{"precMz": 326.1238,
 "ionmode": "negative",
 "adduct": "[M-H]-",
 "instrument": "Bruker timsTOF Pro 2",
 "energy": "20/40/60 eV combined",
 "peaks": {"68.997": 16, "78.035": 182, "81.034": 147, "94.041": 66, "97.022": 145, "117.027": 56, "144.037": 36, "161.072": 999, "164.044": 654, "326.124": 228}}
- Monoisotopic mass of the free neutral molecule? 327.1307
- State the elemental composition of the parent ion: C14H15F3N5O-
- MS2 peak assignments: 164.044 C5H5F3N3-; 161.072 C9H9N2O-; 144.037 C5H4F2N3-; 94.041 C4H4N3-; 78.035 C5H4N-
- Formula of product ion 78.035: C5H4N-
- Which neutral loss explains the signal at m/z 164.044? C9H10N2O
- Which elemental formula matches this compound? C14H16F3N5O
- Rings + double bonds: 8
- Substructure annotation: urea; pyridine; pyrazole; trifluoromethyl
- Any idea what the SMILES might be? CCC(NC(=O)Nc1cnn(CC(F)(F)F)c1)c1ccncc1
- So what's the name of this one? 1-[1-(pyridin-4-yl)propyl]-3-[1-(2,2,2-trifluoroethyl)-1H-pyrazol-4-yl]urea
